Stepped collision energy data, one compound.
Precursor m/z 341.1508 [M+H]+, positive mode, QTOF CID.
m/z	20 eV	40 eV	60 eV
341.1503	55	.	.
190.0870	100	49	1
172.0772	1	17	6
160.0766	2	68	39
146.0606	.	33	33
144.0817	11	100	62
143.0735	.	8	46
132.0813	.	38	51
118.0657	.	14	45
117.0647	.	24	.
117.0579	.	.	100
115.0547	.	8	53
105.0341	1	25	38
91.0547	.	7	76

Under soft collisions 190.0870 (C11H12NO2+) leads; under hard collisions 117.0579 (C8H7N+) leads.
- Fragmentation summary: 190.0870 C11H12NO2+, 172.0772 C11H10NO+, 160.0766 C10H10NO+, 146.0606 C9H8NO+, 144.0817 C10H10N+, 143.0735 C10H9N+, 132.0813 C9H10N+, 118.0657 C8H8N+
- Molecular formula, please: C19H20N2O4
- Canonical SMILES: O=C(O)c1ccc(CNC(=O)c2ccccc2N2CCOCC2)cc1
- Molecule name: 4-({[2-(morpholin-4-yl)phenyl]formamido}methyl)benzoic acid
